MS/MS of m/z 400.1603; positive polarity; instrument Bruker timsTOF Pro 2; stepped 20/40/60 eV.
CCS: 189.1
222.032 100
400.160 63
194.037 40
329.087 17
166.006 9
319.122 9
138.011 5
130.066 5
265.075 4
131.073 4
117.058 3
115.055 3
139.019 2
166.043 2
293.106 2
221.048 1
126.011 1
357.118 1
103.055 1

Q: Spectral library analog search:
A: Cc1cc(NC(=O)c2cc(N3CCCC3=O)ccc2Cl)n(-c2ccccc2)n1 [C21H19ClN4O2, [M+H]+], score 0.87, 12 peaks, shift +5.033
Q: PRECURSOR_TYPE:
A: [M+H]+
Q: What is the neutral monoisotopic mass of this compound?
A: 399.1525
Q: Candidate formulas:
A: C19H24ClF2N3O2 (+1.3 ppm), C13H26ClF4N3O4 (-4.4 ppm), C18H26ClN3O5 (-7.7 ppm), C14H29N3O6S2 (+8.1 ppm), C23H26FNS2 (+9.9 ppm); 112 CHNOPSFCl formulas within 10 ppm
Q: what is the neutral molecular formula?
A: C19H24ClF2N3O2
Q: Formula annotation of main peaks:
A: 329.087 C15H16ClF2N2O2+; 319.122 C17H20ClN2O2+; 265.075 C13H14ClN2O2+; 222.032 C11H9ClNO2+; 131.073 C9H9N+
Q: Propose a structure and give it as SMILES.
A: CCC1CN(C(=O)c2cc(N3CCCC3=O)ccc2Cl)CCN1CC(F)F
